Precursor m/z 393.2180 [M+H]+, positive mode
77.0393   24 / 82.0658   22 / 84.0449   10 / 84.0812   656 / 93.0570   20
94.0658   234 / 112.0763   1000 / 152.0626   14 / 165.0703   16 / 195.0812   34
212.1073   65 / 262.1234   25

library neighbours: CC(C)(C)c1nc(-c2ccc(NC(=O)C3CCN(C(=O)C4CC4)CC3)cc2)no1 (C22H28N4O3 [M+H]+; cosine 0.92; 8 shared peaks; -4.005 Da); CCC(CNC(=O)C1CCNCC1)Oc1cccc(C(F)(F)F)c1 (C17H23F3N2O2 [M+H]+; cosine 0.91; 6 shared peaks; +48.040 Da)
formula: C24H28N2O3
fragments: 112.0763 C6H10NO+; 94.0658 C6H8N+; 84.0812 C5H10N+
diagnostic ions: 84.0812 = tetrahydropyridinium (piperidine type), 77.0393 = phenyl
rdbe: 12
smiles: CC(C)C(=O)N1CCC(C(=O)Nc2cccc(-c3ccc4c(c3)CCO4)c2)CC1
instrument: Bruker timsTOF Pro 2
collision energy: 60 eV
ccs: 208.1
